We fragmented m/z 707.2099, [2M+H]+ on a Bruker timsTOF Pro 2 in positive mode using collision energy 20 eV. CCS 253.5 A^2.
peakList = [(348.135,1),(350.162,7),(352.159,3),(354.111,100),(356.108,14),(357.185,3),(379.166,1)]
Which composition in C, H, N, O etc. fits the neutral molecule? C17H20ClNO5.
